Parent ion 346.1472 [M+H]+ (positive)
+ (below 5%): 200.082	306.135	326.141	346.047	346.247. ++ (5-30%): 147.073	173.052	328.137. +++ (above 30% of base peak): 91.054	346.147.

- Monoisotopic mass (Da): 345.1401
- Formula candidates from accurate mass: C17H17F2N5O (-0.6 ppm), C17H25F2NS2 (+0.8 ppm), C12H26ClFN3O3P (+4.3 ppm), C10H23N3O10 (+4.6 ppm), C12H20FN7O2S (+4.6 ppm); 29 CHNOPSFCl formulas within 5 ppm
- Molecular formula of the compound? C17H17F2N5O
- Annotate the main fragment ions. 328.137 C17H16F2N5+, 326.141 C17H17FN5O+, 173.052 C7H7F2N2O+, 147.073 C6H9F2N2+, 91.054 C7H7+
- Which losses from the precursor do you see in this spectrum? H2O (water) to 328.137, FH (hydrogen fluoride) to 326.141
- Are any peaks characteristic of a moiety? 91.054 = benzyl/tropylium
- Functional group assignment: amide; benzene ring; pyrazole
- Inferred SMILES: Cc1nn(C(F)F)c(C)c1C(=O)Nc1ccn(Cc2ccccc2)n1
- Instrument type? Orbitrap ID-X
- Energy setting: 20% (normalized)
